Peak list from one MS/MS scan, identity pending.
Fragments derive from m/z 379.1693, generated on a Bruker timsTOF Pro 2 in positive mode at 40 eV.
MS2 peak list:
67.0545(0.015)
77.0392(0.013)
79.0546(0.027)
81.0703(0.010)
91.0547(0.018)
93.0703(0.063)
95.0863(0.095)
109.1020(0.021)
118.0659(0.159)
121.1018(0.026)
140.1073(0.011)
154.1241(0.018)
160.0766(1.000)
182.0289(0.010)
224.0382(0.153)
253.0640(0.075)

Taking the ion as [M+H]+, the neutral mass is 379.1693 - 1.0073 = 378.1620 Da.
Of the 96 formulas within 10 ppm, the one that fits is C19H26N2O4S (+1.8 ppm, RDBE 8).
Fragment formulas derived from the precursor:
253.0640 C11H13N2O3S+, loss of C8H14O
224.0382 C10H10NO3S+, loss of C9H17NO
160.0766 C10H10NO+, loss of C9H17NO3S
118.0659 C8H8N+, loss of C11H19NO4S
95.0863 C7H11+, loss of C12H16N2O4S
93.0703 C7H9+, loss of C12H18N2O4S
Identity: 1-[6-({1-methyl-8-oxa-2-azaspiro[4.5]decan-2-yl}sulfonyl)-2,3-dihydro-1H-indol-1-yl]ethan-1-one, C19H26N2O4S, structure CC(=O)N1CCc2ccc(S(=O)(=O)N3CCC4(CCOCC4)C3C)cc21.
